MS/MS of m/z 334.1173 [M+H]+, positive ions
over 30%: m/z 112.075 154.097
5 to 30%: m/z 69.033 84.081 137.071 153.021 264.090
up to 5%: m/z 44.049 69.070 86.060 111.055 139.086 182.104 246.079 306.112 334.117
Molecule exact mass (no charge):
333.1105
Candidate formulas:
C19H18ClF2N (+1.3 ppm), C14H16ClN7O (-1.4 ppm), C12H25Cl2NO5 (-2.9 ppm), C10H22F2N3O3PS (+3.8 ppm), C10H17FN7O3P (-4.3 ppm); 37 CHNOPSFCl formulas within 5 ppm
Chemical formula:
C14H16ClN7O
Molecular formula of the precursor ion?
C14H17ClN7O+
2D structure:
O=C(CCCn1cnnn1)NCCn1cnc2cc(Cl)ccc21
MS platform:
Orbitrap ID-X
Collision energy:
NCE 30%
